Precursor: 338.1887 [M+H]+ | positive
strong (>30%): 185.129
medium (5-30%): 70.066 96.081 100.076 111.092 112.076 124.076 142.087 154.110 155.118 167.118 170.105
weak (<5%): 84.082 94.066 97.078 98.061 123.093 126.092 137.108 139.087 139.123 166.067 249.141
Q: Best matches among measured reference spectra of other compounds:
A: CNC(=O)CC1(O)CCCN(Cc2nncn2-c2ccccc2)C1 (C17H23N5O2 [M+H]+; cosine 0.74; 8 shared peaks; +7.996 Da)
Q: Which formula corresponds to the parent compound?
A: C17H24FN3O3
Q: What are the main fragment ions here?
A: 185.129 C9H17N2O2+, 167.118 C9H15N2O+, 155.118 C8H15N2O+
Q: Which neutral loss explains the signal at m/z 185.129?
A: C8H8FNO
Q: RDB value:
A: 7
Q: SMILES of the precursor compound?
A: O=C(CCN1CCN2CCOCC2(CO)C1)Nc1cccc(F)c1
Q: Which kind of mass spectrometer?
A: Bruker timsTOF Pro 2
Q: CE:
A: 40 eV
Q: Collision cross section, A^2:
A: 182.6
